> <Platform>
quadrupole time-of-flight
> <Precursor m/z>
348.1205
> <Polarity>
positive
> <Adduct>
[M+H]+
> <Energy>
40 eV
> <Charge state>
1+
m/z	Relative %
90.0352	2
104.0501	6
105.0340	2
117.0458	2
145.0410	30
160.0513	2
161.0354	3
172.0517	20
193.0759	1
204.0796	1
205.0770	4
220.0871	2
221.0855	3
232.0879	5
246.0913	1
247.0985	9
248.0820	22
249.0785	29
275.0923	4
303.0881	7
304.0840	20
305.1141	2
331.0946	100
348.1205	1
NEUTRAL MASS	347.1131
PRECURSOR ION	C17H14N7O2+
DIAGNOSTIC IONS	105.0340 = benzoyl
FORMULA	C17H13N7O2
RDBE	15
GROUPS	amide; benzene ring; pyrazole
SMILES	NC(=O)c1n[nH]c2ccc(NC(=O)c3ccc(-n4cnnc4)cc3)cc12
